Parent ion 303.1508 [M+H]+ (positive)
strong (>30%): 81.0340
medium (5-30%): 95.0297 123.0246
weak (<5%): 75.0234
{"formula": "C17H19FN2O2", "fragments": "123.0246 C7H4FO+; 95.0297 C6H4F+; 81.0340 C5H5O+", "name": "1-(2-fluorobenzoyl)-N-[(furan-2-yl)methyl]piperidin-4-amine", "smiles": "O=C(c1ccccc1F)N1CCC(NCc2ccco2)CC1", "instrument": "Bruker timsTOF Pro 2", "collision_energy": "60 eV", "ccs": "167.5"}
